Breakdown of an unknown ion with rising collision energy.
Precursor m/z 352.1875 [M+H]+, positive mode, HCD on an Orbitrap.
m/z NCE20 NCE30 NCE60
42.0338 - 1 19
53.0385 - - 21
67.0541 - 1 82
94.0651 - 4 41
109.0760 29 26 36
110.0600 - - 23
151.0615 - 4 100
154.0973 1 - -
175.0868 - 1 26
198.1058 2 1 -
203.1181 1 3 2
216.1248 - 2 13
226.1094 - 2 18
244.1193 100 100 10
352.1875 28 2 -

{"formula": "C18H21N7O", "smiles": "Cc1ccc(NC(=O)C2CCCN(c3ncnc4c3cnn4C)C2)nc1"}
